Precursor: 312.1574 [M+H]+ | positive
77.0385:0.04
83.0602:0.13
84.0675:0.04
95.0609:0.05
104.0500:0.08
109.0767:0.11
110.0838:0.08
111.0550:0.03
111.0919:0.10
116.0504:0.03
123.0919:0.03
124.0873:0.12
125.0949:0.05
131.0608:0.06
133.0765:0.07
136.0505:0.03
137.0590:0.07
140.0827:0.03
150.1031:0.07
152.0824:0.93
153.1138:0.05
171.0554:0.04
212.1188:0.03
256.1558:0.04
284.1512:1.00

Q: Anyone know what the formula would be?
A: C15H17N7O
Q: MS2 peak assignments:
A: 152.0824 C7H10N3O+; 124.0873 C6H10N3+; 111.0919 C6H11N2+; 110.0838 C6H10N2+; 109.0767 C6H9N2+
Q: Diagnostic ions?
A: 77.0385 = phenyl
Q: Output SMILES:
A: Cc1nn(C)c(C)c1NC(=O)Cn1nnc(-c2ccccc2)n1
Q: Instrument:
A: Bruker timsTOF Pro 2
Q: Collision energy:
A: stepped 20/40/60 eV
Q: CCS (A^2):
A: 181.6
